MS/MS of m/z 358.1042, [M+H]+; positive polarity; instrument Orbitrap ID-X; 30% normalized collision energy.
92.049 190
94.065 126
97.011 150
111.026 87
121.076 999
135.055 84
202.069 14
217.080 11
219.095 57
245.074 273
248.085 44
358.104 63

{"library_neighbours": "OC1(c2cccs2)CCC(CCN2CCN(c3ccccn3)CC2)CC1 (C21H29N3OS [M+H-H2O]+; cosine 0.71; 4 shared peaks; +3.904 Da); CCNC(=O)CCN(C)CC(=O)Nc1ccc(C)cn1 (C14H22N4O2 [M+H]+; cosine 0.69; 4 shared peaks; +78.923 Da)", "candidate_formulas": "C18H19N3OS2 (-0.1 ppm), C13H19F4N3S2 (+3.6 ppm), C12H21ClF5NOS (+4.7 ppm); 50 CHNOPSFCl formulas within 5 ppm", "formula": "C18H19N3OS2", "rdbe": "11", "smiles": "O=C(NCc1cccs1)N(CCc1cccs1)Cc1cccnc1"}
